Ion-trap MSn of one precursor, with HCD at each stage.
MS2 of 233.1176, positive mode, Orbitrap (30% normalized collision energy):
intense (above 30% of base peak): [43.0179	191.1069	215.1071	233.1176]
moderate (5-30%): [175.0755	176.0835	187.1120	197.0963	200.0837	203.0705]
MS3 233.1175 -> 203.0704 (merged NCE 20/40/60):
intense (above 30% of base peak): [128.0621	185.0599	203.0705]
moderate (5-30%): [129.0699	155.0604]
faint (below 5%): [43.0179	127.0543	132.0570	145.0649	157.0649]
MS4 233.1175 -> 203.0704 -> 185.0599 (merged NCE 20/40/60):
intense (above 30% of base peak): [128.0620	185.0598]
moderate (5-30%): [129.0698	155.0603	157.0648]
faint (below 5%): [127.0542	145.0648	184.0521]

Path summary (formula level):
C14H17O3+ -(C2H6)-> C12H11O3+ -(H2O)-> C12H9O2+
{"adduct": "[M+H]+", "formula": "C14H16O3", "class": "Benzopyrans / 1-benzopyrans", "smiles": "COc1cc2c(cc1C(C)=O)C=CC(C)(C)O2", "name": "Encecalin", "main_family": "Asteraceae"}
